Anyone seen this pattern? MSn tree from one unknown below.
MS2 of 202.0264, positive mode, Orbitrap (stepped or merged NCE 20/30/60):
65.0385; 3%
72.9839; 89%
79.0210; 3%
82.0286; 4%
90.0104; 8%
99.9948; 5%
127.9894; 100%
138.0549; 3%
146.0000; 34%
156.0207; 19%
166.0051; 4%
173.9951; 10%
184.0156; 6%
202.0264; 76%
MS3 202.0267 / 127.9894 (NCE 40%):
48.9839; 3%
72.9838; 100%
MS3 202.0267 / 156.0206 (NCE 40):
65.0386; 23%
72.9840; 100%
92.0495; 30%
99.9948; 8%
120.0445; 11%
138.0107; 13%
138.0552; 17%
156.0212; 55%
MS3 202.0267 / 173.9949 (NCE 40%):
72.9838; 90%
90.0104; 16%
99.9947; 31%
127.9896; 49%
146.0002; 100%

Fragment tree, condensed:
C8H9ClNO3+, minus C3H6O2 gives C5H3ClNO+
C8H9ClNO3+, minus CH2O2 gives C7H7ClNO+
C8H9ClNO3+, minus C2H4 gives C6H5ClNO3+
Question: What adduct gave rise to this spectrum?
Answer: [M+H]+
Question: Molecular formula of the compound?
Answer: C8H8ClNO3
Question: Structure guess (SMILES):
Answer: CCOc1ccc(Cl)c(C(=O)O)n1
